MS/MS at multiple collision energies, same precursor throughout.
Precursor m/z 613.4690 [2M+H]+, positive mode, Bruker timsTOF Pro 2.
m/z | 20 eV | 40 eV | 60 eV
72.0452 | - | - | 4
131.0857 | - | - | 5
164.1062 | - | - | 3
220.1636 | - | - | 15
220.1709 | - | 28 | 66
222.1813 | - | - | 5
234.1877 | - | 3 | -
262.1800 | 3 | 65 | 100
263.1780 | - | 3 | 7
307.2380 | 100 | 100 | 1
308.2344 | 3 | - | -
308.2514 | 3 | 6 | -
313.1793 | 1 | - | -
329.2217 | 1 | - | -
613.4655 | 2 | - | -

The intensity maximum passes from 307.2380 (C18H31N2O2+) at low energy to 262.1800 (C16H24NO2+) at high energy.
1. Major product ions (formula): 307.2380 C18H31N2O2+; 262.1800 C16H24NO2+; 220.1709 C14H22NO+
2. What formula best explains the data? C18H30N2O2
3. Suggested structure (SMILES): C12CC3CC(CC(=O)NCC)(C1)CC(CC(=O)NCC)(C2)C3
